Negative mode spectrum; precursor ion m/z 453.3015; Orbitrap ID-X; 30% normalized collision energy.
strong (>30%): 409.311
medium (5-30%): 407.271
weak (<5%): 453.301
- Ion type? [M-H]-
- Formula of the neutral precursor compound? C29H42O4
- Output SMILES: C=C(CCC(C)C1CCC2C3=C(C(=O)CC21C)C1(C)CCC(=O)C(C)C1CC3)C(C)C(=O)O
- What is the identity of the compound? Antcin A
- The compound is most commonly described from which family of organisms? Polyporaceae
